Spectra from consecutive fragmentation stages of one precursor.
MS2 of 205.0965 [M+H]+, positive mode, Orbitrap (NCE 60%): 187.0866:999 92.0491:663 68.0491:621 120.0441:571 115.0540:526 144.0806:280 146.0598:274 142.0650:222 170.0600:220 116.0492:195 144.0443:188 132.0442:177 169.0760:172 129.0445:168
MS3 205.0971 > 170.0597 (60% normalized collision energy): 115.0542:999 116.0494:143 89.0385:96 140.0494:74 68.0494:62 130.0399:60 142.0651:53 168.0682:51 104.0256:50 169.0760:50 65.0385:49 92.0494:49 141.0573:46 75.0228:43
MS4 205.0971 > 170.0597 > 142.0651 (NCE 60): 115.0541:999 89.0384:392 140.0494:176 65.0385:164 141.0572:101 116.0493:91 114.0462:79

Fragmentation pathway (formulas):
C11H13N2O2+ -(H5NO)-> C11H8NO+ -(CO)-> C10H8N+
1. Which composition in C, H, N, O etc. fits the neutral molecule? C11H12N2O2
2. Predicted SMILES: OCCCc1nc(O)c2ccccc2n1
3. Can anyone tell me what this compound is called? Pegamine
